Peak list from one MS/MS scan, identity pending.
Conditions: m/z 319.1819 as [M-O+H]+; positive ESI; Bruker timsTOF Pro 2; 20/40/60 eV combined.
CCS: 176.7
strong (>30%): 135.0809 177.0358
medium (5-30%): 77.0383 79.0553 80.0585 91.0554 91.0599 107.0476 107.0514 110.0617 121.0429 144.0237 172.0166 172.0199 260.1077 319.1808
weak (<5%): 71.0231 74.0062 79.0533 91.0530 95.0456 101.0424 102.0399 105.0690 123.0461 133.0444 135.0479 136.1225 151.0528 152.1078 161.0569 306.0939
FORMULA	C18H23FN2O3
SMILES	c1cccc(F)c1COC1CCCN(C(=O)C2CN(C(C)=O)C2)C1
